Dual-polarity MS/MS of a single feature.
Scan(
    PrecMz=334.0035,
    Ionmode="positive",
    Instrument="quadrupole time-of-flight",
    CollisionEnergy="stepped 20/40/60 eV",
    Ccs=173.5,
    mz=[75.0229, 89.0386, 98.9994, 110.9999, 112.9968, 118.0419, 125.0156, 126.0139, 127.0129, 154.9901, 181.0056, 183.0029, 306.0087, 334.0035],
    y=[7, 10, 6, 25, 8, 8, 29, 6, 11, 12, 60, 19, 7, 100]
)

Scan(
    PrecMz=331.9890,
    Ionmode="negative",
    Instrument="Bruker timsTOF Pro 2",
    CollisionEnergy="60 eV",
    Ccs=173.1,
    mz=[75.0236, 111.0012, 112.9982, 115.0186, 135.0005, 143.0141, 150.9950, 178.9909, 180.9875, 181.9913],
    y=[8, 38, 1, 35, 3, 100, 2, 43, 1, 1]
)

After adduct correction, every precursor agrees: 332.9962 from 334.0035 as [M+H]+; 332.9963 from 331.9890 as [M-H]-.
{"formula": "C16H9Cl2NO3", "fragments": "from the [M-H]- precursor, 178.9909 C9H4ClO2-; 143.0141 C9H3O2-; 115.0186 C8H3O-; 111.0012 C6H4Cl-; 75.0236 C6H3-", "smiles": "O=C(Nc1ccccc1Cl)c1cc(=O)c2cc(Cl)ccc2o1"}
